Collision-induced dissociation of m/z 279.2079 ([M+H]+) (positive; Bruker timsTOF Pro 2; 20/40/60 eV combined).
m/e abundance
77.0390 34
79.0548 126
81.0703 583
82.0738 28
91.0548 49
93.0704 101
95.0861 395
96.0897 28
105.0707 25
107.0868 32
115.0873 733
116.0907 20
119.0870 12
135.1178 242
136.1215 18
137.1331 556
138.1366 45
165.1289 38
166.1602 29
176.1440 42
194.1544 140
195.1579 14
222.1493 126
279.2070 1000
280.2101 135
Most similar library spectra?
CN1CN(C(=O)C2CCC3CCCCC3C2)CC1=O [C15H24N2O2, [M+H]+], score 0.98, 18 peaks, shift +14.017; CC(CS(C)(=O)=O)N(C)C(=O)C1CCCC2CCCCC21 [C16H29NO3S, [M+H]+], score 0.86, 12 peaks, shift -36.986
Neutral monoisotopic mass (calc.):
278.1994
Elemental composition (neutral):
C16H26N2O2
Label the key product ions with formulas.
137.1331 C10H17+, 135.1178 C10H15+, 115.0873 C5H11N2O+, 95.0861 C7H11+, 81.0703 C6H9+
RDB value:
5
Structure, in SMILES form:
CCN1CN(C(=O)C2CCC3CCCCC3C2)CC1=O
Which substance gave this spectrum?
1-(decahydronaphthalene-2-carbonyl)-3-ethylimidazolidin-4-one
